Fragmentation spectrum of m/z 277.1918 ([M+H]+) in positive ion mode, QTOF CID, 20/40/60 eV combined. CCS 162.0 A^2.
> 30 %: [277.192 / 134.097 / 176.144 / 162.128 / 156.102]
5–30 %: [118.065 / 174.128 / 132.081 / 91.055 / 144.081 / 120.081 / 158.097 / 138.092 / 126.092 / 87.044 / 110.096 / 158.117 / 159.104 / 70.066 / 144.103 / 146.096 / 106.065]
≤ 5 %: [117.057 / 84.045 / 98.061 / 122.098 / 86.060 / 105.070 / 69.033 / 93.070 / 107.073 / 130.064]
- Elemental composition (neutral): C16H24N2O2
- What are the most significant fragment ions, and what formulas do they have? 176.144 C12H18N+; 162.128 C11H16N+; 156.102 C8H14NO2+; 134.097 C9H12N+; 118.065 C8H8N+
- Identify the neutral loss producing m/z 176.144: C4H7NO2
- Unsaturation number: 6
- Assigned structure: CCC1CN(C)c2ccccc2CN1CCCC(=O)O
